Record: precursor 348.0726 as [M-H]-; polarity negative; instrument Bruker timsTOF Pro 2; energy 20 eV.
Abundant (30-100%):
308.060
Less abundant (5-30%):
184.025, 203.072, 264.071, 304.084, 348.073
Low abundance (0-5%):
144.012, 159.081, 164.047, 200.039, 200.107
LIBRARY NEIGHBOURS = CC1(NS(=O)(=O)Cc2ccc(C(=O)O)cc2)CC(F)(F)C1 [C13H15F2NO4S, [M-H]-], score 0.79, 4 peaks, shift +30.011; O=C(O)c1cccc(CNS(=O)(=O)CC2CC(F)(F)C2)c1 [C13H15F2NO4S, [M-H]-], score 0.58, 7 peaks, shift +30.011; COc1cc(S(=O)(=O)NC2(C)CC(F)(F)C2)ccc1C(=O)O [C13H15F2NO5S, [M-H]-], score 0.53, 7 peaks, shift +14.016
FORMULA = C14H17F2NO5S
PRECURSOR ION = C14H16F2NO5S-
FRAGMENTS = 308.060 C14H14NO5S-; 304.084 C13H16F2NO3S-; 184.025 C5H8F2NO2S-
NEUTRAL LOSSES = CO2 (carbon dioxide) to 304.084
SMILES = COCc1cc(C(=O)O)cc(S(=O)(=O)NC2(C)CC(F)(F)C2)c1
